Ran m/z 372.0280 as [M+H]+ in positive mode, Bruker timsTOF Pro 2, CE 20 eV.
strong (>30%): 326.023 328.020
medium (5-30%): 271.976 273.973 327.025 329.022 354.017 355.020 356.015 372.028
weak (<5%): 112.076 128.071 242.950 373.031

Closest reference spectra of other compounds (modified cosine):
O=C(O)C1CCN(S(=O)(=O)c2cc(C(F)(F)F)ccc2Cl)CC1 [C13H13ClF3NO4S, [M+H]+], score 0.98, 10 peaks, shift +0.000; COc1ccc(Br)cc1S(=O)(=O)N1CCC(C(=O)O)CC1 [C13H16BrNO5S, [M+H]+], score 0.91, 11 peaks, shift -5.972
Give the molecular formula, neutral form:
C13H13ClF3NO4S
Fragment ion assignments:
354.017 C13H12ClF3NO3S+; 326.023 C12H12ClF3NO2S+; 271.976 C8H6ClF3NO2S+
Groups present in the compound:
carboxylic acid; sulfonamide; benzene ring; piperidine; trifluoromethyl; aryl chloride
Structure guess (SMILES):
O=C(O)C1CCN(S(=O)(=O)c2ccc(Cl)c(C(F)(F)F)c2)CC1
